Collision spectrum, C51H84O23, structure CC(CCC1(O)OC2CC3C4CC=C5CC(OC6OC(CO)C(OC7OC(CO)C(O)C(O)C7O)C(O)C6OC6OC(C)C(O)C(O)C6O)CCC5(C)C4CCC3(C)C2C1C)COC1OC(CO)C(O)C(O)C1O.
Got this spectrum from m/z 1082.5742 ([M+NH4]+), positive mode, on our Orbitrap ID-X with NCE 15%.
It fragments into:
129.0547 27
309.1190 61
415.3217 100
1047.5365 36
